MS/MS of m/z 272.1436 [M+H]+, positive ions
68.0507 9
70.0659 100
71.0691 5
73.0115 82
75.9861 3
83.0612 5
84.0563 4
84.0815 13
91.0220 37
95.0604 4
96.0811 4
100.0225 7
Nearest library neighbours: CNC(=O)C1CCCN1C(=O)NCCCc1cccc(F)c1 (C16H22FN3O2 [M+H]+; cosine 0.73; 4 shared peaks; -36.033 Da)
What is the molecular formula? C12H21N3O2S
Annotated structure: CCCc1nc(CN2CC(C)S(=O)C(C)C2)no1
Which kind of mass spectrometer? Bruker timsTOF Pro 2
Which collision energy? 60 eV
CCS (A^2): 161.0
